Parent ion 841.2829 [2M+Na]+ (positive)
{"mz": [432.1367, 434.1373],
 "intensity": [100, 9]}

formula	C22H23N3O3S
instrument	Bruker timsTOF Pro 2
collision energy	40 eV
ccs	278.4
